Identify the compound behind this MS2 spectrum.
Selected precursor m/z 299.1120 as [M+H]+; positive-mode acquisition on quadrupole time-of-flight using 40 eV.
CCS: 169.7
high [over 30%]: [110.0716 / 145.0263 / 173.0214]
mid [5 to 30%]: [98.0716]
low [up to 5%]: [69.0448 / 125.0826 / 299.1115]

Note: [M+H]+ assumed; M = 299.1120 - 1.0073 = 298.1047 Da.
Elemental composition C13H13F3N4O (+1.9 ppm, RDBE 8), picked from 38 formulas within 10 ppm.
Top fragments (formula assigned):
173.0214 C8H4F3O+, loss of C5H10N4
145.0263 C7H4F3+, loss of C6H10N4O
110.0716 C5H8N3+, loss of C8H6F3NO
98.0716 C4H8N3+, loss of C9H6F3NO
Matched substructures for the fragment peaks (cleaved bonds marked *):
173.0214 *C(=O)c1ccc(C(F)(F)F)cc1
145.0263 *c1ccc(C(F)(F)F)cc1
110.0716 *Cc1nnc(C)n1C
98.0716 *c1nnc(C)n1C
The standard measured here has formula C13H13F3N4O and structure Cc1nnc(CNC(=O)c2ccc(C(F)(F)F)cc2)n1C.
